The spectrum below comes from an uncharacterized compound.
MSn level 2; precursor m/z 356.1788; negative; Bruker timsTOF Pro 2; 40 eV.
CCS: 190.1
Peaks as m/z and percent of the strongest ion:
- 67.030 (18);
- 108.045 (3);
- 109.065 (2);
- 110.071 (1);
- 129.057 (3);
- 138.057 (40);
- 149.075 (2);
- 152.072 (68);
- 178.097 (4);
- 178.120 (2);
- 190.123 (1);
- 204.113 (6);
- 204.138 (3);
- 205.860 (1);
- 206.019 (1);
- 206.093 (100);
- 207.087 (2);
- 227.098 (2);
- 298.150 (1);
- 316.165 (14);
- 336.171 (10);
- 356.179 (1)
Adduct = [M-H]-
Neutral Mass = 357.1864
Fragments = 336.171 C17H23FN3O3-, 316.165 C17H22N3O3-, 206.093 C10H12N3O2-, 204.113 C11H14N3O-, 178.097 C9H12N3O-, 152.072 C8H10NO2-, 138.057 C7H8NO2-, 67.030 C3H3N2-
Formula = C17H25F2N3O3
Smiles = C1(C(=O)NC2CC(Cn3cccn3)CC2O)(C(C)(F)F)CCOCC1
Name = rac-4-(1,1-difluoroethyl)-N-[(1R,2R)-2-hydroxy-4-[(1H-pyrazol-1-yl)methyl]cyclopentyl]oxane-4-carboxamide
